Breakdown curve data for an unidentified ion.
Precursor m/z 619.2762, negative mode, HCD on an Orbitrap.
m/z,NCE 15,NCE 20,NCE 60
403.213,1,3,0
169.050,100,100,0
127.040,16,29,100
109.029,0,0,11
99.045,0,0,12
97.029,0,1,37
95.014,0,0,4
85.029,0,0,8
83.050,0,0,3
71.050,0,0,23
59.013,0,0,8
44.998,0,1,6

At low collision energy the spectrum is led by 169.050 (C8H9O4-); at high energy, 127.040 (C6H7O3-) takes over.
{"adduct": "[M+HCOO]-", "fragments": "169.050 C8H9O4-; 127.040 C6H7O3-; 109.029 C6H5O2-; 99.045 C5H7O2-; 97.029 C5H5O2-; 71.050 C4H7O-", "formula": "C31H42O10", "class": "Steroid lactones", "smiles": "CC(=O)OC1CC(C)OC2OC3CC4CCC5C(CCC6(C)C(C7=CC(=O)OC7)CCC56O)C4(C=O)CC3OC12O", "name": "Asclepin", "main_genus": "Asclepias"}
